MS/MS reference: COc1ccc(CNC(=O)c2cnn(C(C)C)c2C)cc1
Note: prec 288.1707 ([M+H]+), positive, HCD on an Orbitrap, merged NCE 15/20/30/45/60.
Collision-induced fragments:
MZ | Relative | annotation
77.038 | 0.02 | C6H5+
78.046 | 0.03 | C6H6+
91.054 | 0.08 | C7H7+
95.049 | 0.06 | C6H7O+
109.039 | 0.22 | C5H5N2O+
121.065 | 1.00 | C8H9O+
151.086 | 0.63 | C8H11N2O+
178.134 | 0.03 | 
246.124 | 0.06 | C13H16N3O2+
288.171 | 0.21 | C16H22N3O2+
